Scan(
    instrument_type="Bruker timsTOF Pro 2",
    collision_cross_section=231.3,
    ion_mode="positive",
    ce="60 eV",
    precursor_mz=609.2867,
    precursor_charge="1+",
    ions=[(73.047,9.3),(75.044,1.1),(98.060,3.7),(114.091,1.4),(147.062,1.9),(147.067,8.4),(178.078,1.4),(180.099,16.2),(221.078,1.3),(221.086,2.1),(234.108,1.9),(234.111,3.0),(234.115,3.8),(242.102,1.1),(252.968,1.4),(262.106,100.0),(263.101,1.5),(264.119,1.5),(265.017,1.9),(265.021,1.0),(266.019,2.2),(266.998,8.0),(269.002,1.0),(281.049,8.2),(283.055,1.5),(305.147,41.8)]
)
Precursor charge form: [2M+H]+. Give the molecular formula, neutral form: C14H19F3N2O2. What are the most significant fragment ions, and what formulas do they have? 305.147 C14H20F3N2O2+; 180.099 C8H13F3N+; 98.060 C5H8NO+. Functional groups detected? amide, lactam, pyrrolidine, trifluoromethyl. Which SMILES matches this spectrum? CN1CC(C(=O)N2CC3CCCC3(C(F)(F)F)C2)CC1=O. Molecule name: rac-4-[(3aR,6aR)-3a-(trifluoromethyl)-octahydrocyclopenta[c]pyrrole-2-carbonyl]-1-methylpyrrolidin-2-one.
